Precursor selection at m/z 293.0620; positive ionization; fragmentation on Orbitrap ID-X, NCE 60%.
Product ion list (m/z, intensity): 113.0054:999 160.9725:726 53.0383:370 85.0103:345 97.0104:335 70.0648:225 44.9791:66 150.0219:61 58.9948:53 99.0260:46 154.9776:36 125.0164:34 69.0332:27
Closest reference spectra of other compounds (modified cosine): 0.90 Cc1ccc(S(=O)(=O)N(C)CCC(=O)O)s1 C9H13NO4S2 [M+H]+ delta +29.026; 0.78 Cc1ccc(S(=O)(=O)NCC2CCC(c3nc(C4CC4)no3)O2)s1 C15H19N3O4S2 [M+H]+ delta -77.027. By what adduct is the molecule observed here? [M+NH4]+. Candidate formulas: C10H13NO4S2 (-1.5 ppm), C11H6FN5OS (+1.7 ppm), C8H13ClF2NO3P (-2.9 ppm), C9H11FN3O2PS (-4.3 ppm); 20 CHNOPSFCl formulas within 5 ppm. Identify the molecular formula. C10H13NO4S2. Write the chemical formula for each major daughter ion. 160.9725 C5H5O2S2+; 97.0104 C5H5S+; 85.0103 C4H5S+; 70.0648 C4H8N+; 53.0383 C4H5+. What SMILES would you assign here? Cc1ccc(S(=O)(=O)N2CCCC2C(=O)O)s1.
